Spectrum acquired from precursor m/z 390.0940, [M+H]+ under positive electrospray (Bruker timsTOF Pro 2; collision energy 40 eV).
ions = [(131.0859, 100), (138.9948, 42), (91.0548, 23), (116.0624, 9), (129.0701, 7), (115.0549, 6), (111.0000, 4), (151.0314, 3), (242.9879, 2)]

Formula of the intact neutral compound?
C20H20ClNO3S
Annotate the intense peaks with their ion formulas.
131.0859 C10H11+, 129.0701 C10H9+, 116.0624 C9H8+, 115.0549 C9H7+, 111.0000 C6H4Cl+, 91.0548 C7H7+
Elucidated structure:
O=C(NCC1CCc2ccccc21)C1(S(=O)(=O)c2ccc(Cl)cc2)CC1
